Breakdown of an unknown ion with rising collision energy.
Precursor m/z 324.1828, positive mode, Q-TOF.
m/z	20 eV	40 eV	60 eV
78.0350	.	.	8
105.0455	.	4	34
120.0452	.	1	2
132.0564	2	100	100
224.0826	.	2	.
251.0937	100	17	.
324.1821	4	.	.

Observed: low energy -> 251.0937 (C14H11N4O+) base peak; high energy -> 132.0564 (C7H6N3+) base peak.
ADDUCT: [M+H]+
FRAGMENTS: 251.0937 C14H11N4O+; 132.0564 C7H6N3+
FORMULA: C18H21N5O
SMILES: CCN(CC)C(=O)c1ccc(NCc2cnc3ccnn3c2)cc1
NAME: N,N-diethyl-4-[({pyrazolo[1,5-a]pyrimidin-6-yl}methyl)amino]benzamide
